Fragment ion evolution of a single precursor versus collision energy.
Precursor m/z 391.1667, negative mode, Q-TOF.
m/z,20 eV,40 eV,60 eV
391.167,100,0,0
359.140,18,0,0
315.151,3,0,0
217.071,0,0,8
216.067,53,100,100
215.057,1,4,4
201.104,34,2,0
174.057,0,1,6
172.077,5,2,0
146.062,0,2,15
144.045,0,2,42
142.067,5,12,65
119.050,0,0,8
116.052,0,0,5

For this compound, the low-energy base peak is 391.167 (C23H23N2O4-) and the high-energy base peak is 216.067 (C12H10NO3-).
adduct: [M-H]-
formula: C23H24N2O4
smiles: COC(=O)C(NC(=O)CC(C)c1c[nH]c2ccccc12)c1ccc2c(c1)CCO2
